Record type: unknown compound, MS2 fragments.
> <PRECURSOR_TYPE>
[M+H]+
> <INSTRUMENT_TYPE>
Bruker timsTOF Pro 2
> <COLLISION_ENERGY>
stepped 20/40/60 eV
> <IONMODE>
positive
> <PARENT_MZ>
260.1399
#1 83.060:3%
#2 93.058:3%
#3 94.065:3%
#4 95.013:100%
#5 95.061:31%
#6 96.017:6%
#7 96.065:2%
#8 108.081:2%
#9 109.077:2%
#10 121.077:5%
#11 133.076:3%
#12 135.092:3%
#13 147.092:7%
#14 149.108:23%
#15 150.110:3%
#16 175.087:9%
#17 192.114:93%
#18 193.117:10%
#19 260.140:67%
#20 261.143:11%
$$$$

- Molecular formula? C14H17N3O2
- Canonical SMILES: c1c(C2CCCN(C(=O)c3ccco3)C2)n[nH]c1C
